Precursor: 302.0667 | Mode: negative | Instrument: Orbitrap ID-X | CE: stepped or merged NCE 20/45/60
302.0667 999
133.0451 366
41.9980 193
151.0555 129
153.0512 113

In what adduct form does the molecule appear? [M-H]-
neutral_monoisotopic_mass: 303.0741
Molecular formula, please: C13H15F2NO3S
Which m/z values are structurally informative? 41.9980 = cyanate
Groups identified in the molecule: amide; sulfonamide; benzene ring; aryl fluoride
Structure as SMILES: CCCS(=O)(=O)NC(=O)c1cc(C2CC2)c(F)cc1F
